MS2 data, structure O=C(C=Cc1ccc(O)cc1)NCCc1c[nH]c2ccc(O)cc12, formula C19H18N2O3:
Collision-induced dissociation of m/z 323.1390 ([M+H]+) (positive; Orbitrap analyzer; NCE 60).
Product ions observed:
65.0383 = 20 C5H5+
91.0539 = 364 C7H7+
115.0541 = 22 C9H7+
119.0489 = 999 C8H7O+
132.0806 = 32 C9H10N+
147.0440 = 946 C9H7O2+
160.0757 = 218 C10H10NO+
